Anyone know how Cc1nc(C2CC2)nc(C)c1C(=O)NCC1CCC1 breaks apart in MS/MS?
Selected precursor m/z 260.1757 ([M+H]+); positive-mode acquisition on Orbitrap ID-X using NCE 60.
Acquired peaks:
42.0338: 151 [C2H4N+]; 53.0385: 166 [C4H5+]; 66.0337: 35 [C4H4N+]; 67.0177: 552 [C4H3O+]; 68.0494: 107 [C4H6N+]; 79.0541: 50; 80.0493: 355 [C5H6N+]; 81.0572: 28 [C5H7N+]; 106.0651: 59; 108.0443: 999; 119.0603: 52 [C7H7N2+]; 120.0807: 29; 130.0650: 23 [C9H8N+]; 132.0682: 35 [C8H8N2+]; 147.0916: 177 [C9H11N2+]; 175.0867: 480 [C10H11N2O+]
